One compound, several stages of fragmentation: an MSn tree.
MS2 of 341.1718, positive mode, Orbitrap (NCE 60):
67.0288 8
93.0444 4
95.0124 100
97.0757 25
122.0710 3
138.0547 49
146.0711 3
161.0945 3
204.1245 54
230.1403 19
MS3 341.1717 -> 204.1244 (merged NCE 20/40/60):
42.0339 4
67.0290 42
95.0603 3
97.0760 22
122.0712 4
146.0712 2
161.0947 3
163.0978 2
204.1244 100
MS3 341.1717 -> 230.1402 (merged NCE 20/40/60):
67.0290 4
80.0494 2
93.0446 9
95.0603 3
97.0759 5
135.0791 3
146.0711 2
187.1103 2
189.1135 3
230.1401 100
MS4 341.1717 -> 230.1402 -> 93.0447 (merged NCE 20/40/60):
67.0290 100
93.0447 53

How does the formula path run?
C17H21N6O2+ -(C7H7NO2)-> C10H14N5+
C17H21N6O2+ -(C5H5NO2)-> C12H16N5+ -(C7H11N3)-> C5H5N2+
Adduct	[M+H]+
Formula	C17H20N6O2
Smiles	Cc1cc(C)n(-c2cc(NCCNC(=O)c3ccco3)nc(C)n2)n1
